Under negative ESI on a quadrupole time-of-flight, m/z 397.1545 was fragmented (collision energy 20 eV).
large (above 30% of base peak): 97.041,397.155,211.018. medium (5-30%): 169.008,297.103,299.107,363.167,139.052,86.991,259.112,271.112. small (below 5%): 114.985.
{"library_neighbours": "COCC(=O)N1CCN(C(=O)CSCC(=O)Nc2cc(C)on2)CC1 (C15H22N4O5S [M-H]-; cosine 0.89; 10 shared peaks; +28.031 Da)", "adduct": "[M-H]-", "formula": "C17H26N4O5S", "smiles": "C(=O)(OC(C)(C)C)N1CCN(C(=O)CSCC(=O)Nc2cc(C)on2)CC1"}
